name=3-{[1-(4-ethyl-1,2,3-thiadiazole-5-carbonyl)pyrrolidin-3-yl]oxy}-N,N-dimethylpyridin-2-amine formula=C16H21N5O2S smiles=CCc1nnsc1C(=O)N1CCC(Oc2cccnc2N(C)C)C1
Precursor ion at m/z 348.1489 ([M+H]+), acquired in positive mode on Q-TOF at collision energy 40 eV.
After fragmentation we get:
68.050   25 [C4H6N+]
84.975   28
85.011   13
112.022   22
113.006   100
115.023   10
122.097   46 [C8H12N+]
124.063   26
124.066   15
137.072   28 [C7H9N2O+]
139.088   87 [C7H11N2O+]
139.091   21
149.071   16 [C8H9N2O+]
154.033   60
182.064   34
219.101   14 [C11H13N3O2+]
